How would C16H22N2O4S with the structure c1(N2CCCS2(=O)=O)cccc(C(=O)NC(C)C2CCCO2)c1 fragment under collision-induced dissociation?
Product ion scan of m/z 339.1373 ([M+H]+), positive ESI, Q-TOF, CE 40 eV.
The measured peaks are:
224.0380:100 196.0431:19 104.0500:16 226.0351:8 132.0813:7 105.0702:6 117.0578:6 132.0448:4 106.0663:4 147.0682:4 99.0804:4 146.0604:4 149.0716:3 241.0643:3 131.0734:3 81.0697:3
